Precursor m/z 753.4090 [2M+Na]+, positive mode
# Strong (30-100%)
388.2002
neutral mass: 365.2103
formula: C22H27N3O2
instrument: Bruker timsTOF Pro 2
collision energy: 40 eV
ccs: 288.2
